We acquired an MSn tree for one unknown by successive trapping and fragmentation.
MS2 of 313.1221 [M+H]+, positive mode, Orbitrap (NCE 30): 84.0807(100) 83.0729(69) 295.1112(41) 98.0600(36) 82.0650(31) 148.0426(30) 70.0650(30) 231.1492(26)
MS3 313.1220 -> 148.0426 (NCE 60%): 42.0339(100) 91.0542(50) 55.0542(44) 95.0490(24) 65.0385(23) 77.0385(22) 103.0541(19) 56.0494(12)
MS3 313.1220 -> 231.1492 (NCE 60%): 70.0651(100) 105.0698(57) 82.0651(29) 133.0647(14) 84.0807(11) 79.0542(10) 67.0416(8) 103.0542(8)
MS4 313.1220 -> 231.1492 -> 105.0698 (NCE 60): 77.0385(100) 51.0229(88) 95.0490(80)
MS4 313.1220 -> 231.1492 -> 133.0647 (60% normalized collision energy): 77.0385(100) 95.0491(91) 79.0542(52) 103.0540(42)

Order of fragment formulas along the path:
C14H21N2O4S+ -(C9H11NO2)-> C5H10NO2S+
formula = C14H20N2O4S
smiles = O=C(O)c1cccc(CCNS(=O)(=O)N2CCCCC2)c1
